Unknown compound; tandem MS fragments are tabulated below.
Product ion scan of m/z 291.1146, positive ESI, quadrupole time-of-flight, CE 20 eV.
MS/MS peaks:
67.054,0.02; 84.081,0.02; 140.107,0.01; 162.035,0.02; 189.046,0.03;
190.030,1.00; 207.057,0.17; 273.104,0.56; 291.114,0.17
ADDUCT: [M+H]+
FORMULA: C15H15FN2O3
RDBE: 9
GROUPS: amide; alcohol; benzene ring; aryl fluoride
SMILES: C1(NC(=O)c2ncoc2-c2ccc(F)cc2)CCCC1O
